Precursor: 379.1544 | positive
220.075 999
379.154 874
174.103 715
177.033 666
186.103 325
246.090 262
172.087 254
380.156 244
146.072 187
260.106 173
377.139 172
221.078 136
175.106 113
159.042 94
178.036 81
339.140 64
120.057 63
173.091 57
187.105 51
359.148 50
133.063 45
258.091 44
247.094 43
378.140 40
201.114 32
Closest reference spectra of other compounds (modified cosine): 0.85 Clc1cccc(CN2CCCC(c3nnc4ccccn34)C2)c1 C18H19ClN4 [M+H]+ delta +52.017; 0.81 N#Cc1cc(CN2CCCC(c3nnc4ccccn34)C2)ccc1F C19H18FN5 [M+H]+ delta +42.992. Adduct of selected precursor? [M+H]+. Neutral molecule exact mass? 378.1468. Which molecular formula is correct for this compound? C19H18F4N4. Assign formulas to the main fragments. 246.090 C12H12F4N+, 220.075 C10H10F4N+, 186.103 C11H12N3+, 177.033 C8H5F4+, 174.103 C10H12N3+. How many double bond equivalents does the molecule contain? 11. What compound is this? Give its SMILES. c1c(F)cc(C(F)(F)F)cc1CN1CCCC(c2nnc3ccccn23)C1. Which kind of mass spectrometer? Bruker timsTOF Pro 2. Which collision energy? 40 eV. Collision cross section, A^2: 184.3.
